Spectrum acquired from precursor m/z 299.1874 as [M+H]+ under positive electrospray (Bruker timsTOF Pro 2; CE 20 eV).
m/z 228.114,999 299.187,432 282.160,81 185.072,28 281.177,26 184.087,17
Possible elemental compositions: C17H22N4O (+2.6 ppm), C17H30S2 (+4.1 ppm), C11H27ClN4O3 (+9.9 ppm); 17 CHNOPSFCl formulas within 10 ppm. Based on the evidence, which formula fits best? C17H22N4O. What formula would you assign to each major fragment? 282.160 C17H20N3O+; 228.114 C13H14N3O+. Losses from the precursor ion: H3N (ammonia) to 282.160. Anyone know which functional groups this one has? amide; secondary amine; benzene ring; piperazine; pyrazole. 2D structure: CC1(C)CN(C(=O)c2cc(Cc3ccccc3)n[nH]2)CCN1.
